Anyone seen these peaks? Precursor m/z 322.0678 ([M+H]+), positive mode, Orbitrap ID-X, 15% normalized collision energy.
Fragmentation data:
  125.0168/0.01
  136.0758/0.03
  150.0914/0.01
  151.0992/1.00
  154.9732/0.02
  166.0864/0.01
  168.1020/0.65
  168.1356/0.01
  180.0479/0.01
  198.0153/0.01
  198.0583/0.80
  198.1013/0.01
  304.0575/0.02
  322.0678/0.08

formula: C14H15N3O2S2
smiles: COc1c(C)cnc(C[S+]([O-])c2nc3sccc3[nH]2)c1C
